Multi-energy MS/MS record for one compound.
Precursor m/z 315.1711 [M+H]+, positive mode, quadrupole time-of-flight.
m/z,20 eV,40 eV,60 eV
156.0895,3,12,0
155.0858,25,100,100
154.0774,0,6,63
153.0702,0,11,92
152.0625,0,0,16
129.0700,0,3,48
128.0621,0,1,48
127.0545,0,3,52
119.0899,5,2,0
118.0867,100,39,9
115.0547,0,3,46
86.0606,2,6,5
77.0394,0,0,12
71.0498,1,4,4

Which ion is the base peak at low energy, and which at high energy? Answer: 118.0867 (C5H12NO2+) and 155.0858 (C12H11+), respectively.
What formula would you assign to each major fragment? 155.0858 C12H11+; 154.0774 C12H10+; 153.0702 C12H9+; 152.0625 C12H8+; 129.0700 C10H9+; 128.0621 C10H8+; 127.0545 C10H7+; 118.0867 C5H12NO2+. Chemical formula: C18H22N2O3. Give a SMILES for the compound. COC1COCC1NC(=O)NC(C)c1cccc2ccccc12.
